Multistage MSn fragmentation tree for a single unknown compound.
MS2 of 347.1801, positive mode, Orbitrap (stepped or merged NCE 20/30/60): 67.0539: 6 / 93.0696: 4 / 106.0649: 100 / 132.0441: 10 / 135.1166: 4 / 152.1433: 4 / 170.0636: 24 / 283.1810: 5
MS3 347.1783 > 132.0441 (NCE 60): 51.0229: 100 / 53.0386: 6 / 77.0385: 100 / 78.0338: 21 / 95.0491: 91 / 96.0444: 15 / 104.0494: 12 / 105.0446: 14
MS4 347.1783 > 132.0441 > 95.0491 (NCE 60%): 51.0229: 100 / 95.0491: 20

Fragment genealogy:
C19H27N2O2S+ -(C11H21NOS)-> C8H6NO+
Q: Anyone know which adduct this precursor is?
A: [M+H]+
Q: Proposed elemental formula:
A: C19H26N2O2S
Q: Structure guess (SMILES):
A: C1(NC(=O)Nc2ccccc2C[S+](C)[O-])CC2CC1C1CCCC21
